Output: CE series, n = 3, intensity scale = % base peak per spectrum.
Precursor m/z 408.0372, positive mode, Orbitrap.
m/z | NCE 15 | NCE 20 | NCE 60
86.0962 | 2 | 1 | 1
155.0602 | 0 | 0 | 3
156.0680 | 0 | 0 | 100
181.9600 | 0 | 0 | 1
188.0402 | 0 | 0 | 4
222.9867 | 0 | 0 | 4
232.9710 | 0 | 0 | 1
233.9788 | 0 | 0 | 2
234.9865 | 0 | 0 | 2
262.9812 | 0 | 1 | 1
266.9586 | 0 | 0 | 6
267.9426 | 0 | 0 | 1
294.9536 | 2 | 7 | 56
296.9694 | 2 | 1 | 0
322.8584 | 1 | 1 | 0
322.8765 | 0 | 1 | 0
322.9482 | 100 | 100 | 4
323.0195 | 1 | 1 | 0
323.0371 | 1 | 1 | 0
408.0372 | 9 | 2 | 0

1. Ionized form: [M+H]+
2. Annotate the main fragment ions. 322.9482 C12H8BrN2O2S+; 294.9536 C11H8BrN2OS+
3. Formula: C17H18BrN3O2S
4. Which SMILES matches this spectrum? c1cnc(SCC(=O)NC2CCCC2)c(=O)n1-c1ccc(Br)cc1
